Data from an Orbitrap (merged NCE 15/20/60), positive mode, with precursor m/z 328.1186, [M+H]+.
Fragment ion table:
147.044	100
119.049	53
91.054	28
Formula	C18H17NO5
Class	Organic acids and derivatives > Carboxylic acids and derivatives > Amino acids, peptides, and analogues
Groups	carboxylic acid; amide; phenol; benzene ring
Smiles	O=C(C=Cc1ccc(O)cc1)NC(Cc1ccc(O)cc1)C(=O)O
Name	(2S)-3-(4-hydroxyphenyl)-2-[3-(4-hydroxyphenyl)prop-2-enamido]propanoic acid
